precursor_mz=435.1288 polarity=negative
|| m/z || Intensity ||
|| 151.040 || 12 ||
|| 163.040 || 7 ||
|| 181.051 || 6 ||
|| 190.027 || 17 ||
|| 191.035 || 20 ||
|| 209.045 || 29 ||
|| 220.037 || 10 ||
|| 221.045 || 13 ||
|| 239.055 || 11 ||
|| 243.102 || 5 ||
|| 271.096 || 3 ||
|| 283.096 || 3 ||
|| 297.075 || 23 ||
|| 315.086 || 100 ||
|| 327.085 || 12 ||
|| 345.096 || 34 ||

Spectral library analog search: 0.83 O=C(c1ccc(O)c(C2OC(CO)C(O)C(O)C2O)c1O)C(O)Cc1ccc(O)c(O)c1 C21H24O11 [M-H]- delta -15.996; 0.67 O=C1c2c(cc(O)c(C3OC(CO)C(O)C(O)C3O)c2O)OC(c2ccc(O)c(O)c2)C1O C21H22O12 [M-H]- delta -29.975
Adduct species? [M-H]-
Which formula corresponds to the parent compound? C21H24O10
Q: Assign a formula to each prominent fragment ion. 345.096 C18H17O7-, 315.086 C17H15O6-, 297.075 C17H13O5-, 209.045 C10H9O5-, 191.035 C10H7O4-
Substructures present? ketone; phenol; alcohol; benzene ring
Output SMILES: O=C(c1ccc(O)c(C2OC(CO)C(O)C(O)C2O)c1O)C(O)Cc1ccc(O)cc1
What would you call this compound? Coatlin A
Typical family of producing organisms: Fabaceae
Which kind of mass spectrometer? Orbitrap ID-X
Collision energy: NCE 30
